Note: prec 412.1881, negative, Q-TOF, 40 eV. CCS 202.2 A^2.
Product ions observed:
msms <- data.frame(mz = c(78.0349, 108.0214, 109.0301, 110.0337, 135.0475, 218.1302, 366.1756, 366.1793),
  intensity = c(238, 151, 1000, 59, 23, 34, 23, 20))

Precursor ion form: [M+HCOO]-. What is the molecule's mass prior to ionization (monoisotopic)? 367.1896. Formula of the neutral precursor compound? C21H25N3O3. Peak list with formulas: 218.1302 C12H16N3O-, 109.0301 C6H5O2-, 78.0349 C5H4N-. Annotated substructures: urea; benzene ring; pyridine. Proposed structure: O=C(NCC1COc2ccccc2O1)N1CCCCCC1c1ccncc1.
